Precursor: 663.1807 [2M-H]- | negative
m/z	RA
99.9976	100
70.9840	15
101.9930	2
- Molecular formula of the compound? C15H16N4O3S
- Identify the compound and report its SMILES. O=C(Nc1cnns1)NC(c1ccc2c(c1)OCCO2)C1CC1
- Compound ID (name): 1-[cyclopropyl(2,3-dihydro-1,4-benzodioxin-6-yl)methyl]-3-(1,2,3-thiadiazol-5-yl)urea
- MS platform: Bruker timsTOF Pro 2
- Which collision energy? 60 eV
- CCS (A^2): 246.7
